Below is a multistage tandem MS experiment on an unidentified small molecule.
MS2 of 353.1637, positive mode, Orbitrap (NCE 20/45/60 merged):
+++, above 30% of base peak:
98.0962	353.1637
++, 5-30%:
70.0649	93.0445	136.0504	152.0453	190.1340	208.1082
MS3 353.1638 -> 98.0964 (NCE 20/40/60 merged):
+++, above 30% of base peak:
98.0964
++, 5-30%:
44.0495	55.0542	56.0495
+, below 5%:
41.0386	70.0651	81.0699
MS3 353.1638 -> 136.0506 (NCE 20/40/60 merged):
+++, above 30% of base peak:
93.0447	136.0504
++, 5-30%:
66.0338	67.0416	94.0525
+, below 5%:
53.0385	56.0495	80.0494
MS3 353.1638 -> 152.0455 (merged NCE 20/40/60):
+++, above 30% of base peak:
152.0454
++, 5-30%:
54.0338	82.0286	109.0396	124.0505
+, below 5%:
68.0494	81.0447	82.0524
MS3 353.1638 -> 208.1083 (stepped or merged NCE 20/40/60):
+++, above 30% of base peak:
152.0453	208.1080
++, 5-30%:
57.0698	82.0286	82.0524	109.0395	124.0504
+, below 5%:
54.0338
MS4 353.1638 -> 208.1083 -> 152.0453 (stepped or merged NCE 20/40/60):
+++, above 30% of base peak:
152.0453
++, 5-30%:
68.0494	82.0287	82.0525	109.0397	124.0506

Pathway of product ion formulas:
C16H25N4O3S+ -(C10H13N3O3S)-> C6H12N+
C16H25N4O3S+ -(C10H19NO2S)-> C6H6N3O+
1. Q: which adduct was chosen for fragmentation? [M+H]+
2. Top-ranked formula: C16H24N4O3S
3. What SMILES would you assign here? CCCCn1nc2ccc(S(=O)(=O)N3CCCCCC3)cn2c1=O
4. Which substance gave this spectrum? 6-(AZEPANE-1-SULFONYL)-2-BUTYL-2H,3H-[1,2,4]TRIAZOLO[4,3-A]PYRIDIN-3-ONE
